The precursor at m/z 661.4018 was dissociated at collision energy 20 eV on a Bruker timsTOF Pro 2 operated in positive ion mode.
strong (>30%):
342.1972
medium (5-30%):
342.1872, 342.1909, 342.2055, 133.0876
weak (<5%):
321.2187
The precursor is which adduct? [2M+Na]+
Suggest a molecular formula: C18H26FN3O
